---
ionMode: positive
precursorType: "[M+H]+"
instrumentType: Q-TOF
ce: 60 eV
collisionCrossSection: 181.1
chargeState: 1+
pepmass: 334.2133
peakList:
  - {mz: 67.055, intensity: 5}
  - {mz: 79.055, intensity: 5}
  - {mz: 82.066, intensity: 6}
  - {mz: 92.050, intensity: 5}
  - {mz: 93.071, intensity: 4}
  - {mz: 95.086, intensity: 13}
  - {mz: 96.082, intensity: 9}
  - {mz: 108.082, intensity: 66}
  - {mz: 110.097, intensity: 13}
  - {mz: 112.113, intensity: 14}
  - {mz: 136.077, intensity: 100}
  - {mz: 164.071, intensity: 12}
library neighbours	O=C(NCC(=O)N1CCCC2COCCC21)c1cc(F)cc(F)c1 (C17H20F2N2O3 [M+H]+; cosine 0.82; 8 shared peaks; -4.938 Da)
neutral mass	333.2052
formula	C18H27N3O3
fragments	136.077 C8H10NO+, 112.113 C7H14N+, 110.097 C7H12N+, 108.082 C7H10N+, 95.086 C7H11+
rdbe	7
smiles	CC(=O)NC(C)C1CCN(C(=O)c2oc(CC3CC3)nc2C)CC1
